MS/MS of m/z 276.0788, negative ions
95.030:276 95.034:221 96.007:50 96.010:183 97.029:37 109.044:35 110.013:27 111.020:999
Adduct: [M-H]-
Formula: C13H12FN3O3
Fragments: 111.020 C4H3N2O2-, 109.044 C7H6F-, 96.007 C4H2NO2-, 95.030 C6H4F-
Smiles: O=C(Cn1[nH]c(=O)ccc1=O)NCc1cccc(F)c1
Instrument: Bruker timsTOF Pro 2
Collision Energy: 60 eV
Ccs: 163.8
